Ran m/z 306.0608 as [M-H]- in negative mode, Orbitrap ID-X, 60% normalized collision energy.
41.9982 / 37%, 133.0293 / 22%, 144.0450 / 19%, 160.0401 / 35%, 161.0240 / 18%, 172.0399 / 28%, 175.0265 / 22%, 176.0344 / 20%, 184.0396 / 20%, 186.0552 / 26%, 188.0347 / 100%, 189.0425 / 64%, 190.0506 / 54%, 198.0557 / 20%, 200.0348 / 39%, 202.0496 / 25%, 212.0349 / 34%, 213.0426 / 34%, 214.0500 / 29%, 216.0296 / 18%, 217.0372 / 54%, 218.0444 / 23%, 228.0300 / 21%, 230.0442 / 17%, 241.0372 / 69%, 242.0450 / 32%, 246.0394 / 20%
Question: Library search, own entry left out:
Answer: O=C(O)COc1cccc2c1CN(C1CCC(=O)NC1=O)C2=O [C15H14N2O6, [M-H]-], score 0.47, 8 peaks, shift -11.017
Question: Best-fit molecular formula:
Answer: C14H13NO7
Question: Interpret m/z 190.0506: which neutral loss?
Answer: C4H4O4
Question: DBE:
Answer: 9
Question: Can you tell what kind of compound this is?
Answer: Benzoquinolines
Question: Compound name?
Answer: Narciclasine
Question: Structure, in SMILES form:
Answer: O=C1NC2C(=CC(O)C(O)C2O)c2cc3c(c(O)c21)OCO3
